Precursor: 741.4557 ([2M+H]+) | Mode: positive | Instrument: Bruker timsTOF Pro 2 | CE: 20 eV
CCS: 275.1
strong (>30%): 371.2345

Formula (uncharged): C22H30N2O3
Note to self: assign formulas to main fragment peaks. 371.2345 C22H31N2O3+
